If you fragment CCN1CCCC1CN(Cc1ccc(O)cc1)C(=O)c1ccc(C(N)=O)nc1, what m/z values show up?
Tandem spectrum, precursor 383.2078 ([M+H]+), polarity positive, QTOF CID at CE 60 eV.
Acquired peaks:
70.065 3
77.039 16
78.034 3
79.054 4
84.081 16
98.097 41
106.029 3
107.049 100
110.097 4
112.112 30
121.040 9
134.024 4
149.035 14
151.051 3
CCS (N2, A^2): 196.8
